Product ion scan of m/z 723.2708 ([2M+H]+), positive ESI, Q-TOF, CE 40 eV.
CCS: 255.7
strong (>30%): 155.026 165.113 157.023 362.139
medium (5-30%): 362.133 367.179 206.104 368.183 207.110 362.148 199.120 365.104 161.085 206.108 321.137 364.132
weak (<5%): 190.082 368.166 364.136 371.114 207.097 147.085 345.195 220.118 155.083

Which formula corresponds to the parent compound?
C17H20ClN5O2
Interpreted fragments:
206.104 C9H12N5O+, 155.026 C8H8ClO+
Resolved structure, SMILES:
COc1cc(Cl)ccc1CNC(=O)N1CCN(c2ncccn2)CC1
